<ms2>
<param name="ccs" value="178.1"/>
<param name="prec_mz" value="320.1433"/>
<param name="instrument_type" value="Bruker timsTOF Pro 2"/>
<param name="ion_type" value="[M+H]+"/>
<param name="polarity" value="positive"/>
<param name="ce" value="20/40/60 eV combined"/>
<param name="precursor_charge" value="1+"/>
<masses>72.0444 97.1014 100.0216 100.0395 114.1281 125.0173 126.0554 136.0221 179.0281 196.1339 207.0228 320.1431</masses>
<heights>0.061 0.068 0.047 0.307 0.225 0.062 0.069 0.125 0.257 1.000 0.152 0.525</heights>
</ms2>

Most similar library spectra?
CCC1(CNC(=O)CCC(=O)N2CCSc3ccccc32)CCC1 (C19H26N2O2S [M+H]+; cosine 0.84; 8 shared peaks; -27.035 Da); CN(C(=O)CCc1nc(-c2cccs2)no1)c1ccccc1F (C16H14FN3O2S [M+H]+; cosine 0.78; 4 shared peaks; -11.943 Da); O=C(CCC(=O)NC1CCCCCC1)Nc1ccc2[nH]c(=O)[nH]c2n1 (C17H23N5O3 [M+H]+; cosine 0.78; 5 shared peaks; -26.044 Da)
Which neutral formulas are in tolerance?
C16H21N3O2S (+1.8 ppm), C15H23ClFNO3 (+3.1 ppm), C11H21F4N3OS (+5.9 ppm), C13H23Cl2N5 (+9.3 ppm), C11H19F2N7S (-9.5 ppm); 41 CHNOPSFCl formulas within 10 ppm
Based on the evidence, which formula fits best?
C16H21N3O2S
Q: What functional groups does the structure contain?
amide; piperidine; thiophene
Annotated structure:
CC1CCCC(C)N1C(=O)CCc1nc(-c2ccsc2)no1
